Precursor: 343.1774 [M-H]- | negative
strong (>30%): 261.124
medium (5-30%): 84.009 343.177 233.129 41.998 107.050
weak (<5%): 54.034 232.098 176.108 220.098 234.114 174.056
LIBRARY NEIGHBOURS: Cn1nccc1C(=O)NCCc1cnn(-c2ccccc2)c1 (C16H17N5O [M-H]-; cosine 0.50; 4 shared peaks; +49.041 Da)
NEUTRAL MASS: 344.1848
CANDIDATE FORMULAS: C18H24N4O3 (-0.5 ppm), C11H24N10OS (-2.5 ppm), C15H25FN4O4 (-3.8 ppm), C11H21FN10O2 (+4.0 ppm); 22 CHNOPSFCl formulas within 5 ppm
FORMULA: C18H24N4O3
PRECURSOR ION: C18H23N4O3-
SMILES: Cc1cc(C(=O)NCC(O)c2ccnn2C)ccc1N1CCOCC1
INSTRUMENT: Orbitrap ID-X, MSn scans merged into one pseudo-MS2
COLLISION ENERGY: NCE 20/30/40/60 merged
